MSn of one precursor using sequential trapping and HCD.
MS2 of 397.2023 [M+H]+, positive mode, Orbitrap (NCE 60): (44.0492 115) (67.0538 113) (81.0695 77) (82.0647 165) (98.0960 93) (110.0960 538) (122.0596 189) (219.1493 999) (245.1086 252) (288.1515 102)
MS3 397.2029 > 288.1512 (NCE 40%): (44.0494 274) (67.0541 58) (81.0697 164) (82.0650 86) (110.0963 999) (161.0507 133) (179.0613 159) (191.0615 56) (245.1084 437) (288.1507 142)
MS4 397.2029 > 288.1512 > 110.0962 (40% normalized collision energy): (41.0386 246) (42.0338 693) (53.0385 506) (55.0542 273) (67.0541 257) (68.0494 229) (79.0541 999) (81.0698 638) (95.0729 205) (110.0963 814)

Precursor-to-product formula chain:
C22H26FN4O2+ -(C6H7NO)-> C16H19FN3O+ -(C9H7FN2O)-> C7H12N+
Which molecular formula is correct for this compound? C22H25FN4O2
Structure, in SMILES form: Cc1nc2cc(F)ccc2c(=O)n1CC1CCN(Cc2cc(C3CC3)on2)CC1
